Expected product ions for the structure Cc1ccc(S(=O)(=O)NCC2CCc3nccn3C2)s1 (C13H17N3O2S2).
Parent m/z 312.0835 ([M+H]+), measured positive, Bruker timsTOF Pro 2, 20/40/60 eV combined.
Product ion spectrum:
# > 30 %
312.084 121.076
# 5–30 %
95.061 96.068 82.053 160.973 81.045
# ≤ 5 %
107.061 113.006 135.092 119.061 151.111 133.076
